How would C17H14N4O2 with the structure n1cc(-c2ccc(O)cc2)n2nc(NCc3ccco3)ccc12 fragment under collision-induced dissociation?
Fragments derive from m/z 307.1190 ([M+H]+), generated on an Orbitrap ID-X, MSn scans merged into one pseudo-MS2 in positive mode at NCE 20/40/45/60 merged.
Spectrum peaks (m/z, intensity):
mz,intensity,formula
53.039,6,C4H5+
54.034,12,
81.033,35,C5H5O+
81.044,10,
107.049,11,
118.041,6,
120.044,9,
134.060,11,
199.074,30,
200.082,7,
212.082,23,C12H10N3O+
225.077,7,C12H9N4O+
226.085,50,
227.093,100,C12H11N4O+
279.124,6,C16H15N4O+
307.119,95,C17H15N4O2+
